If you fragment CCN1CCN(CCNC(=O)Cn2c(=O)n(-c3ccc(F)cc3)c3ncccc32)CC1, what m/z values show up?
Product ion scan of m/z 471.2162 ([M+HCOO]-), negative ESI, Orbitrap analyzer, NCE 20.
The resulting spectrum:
S [> 30 %] | 44.9976; 242.0724; 425.2099 [C22H26FN6O2-]
